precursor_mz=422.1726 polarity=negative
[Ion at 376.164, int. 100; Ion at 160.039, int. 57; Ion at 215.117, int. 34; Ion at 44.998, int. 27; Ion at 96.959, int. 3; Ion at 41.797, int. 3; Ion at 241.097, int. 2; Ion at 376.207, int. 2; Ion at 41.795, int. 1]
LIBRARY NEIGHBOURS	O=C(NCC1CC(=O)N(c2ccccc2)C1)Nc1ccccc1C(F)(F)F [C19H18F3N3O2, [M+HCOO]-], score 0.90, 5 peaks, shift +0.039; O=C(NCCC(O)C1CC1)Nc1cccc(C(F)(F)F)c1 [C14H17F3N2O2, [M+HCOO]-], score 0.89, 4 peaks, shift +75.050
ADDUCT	[M+HCOO]-
NEUTRAL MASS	377.1739
CANDIDATE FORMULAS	C22H23N3O3 (+1.2 ppm), C19H27ClF3NO (+2.8 ppm), C12H24FN9O2S (-3.6 ppm), C13H28N7O2PS (-5.0 ppm); 37 CHNOPSFCl formulas within 5 ppm
FORMULA	C22H23N3O3
GROUPS	amide, ketone, benzene ring
SMILES	c1ccc2c(CC(=O)NCC(=O)c3ccccc3)nn(CC(C)C)c(=O)c2c1
NAME	EiM08-38448
INSTRUMENT	Orbitrap ID-X
COLLISION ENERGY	NCE 15
